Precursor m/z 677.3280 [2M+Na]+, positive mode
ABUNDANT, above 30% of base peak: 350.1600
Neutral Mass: 327.1695
Formula: C17H21N5O2
Instrument: Bruker timsTOF Pro 2
Collision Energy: 20/40/60 eV combined
Ccs: 267.8
